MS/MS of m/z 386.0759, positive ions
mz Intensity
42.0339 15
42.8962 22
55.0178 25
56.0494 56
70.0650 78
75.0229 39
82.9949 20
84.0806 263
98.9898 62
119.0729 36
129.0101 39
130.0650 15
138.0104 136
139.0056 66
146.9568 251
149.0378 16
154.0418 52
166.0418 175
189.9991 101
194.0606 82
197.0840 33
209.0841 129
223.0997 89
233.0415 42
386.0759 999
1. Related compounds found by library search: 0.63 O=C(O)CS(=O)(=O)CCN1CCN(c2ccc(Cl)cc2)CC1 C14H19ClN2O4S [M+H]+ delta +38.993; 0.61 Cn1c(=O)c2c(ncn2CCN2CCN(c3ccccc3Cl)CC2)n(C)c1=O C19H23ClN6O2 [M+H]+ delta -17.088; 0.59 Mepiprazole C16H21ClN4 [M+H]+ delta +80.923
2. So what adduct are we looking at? [M+H]+
3. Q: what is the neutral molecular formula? C16H20ClN3O2S2
4. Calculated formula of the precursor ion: C16H21ClN3O2S2+
5. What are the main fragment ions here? 223.0997 C12H16ClN2+; 209.0841 C11H14ClN2+; 189.9991 C6H8NO2S2+; 166.0418 C9H9ClN+; 146.9568 C4H3O2S2+; 138.0104 C7H5ClN+; 84.0806 C5H10N+; 70.0650 C4H8N+
6. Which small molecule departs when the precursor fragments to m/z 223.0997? C4H5NO2S2
7. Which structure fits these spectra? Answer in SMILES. O=S(=O)(NCCN1CCN(c2ccc(Cl)cc2)CC1)c1cccs1
8. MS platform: Orbitrap ID-X, MSn scans merged into one pseudo-MS2
9. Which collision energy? stepped or merged NCE 20/40/45/60
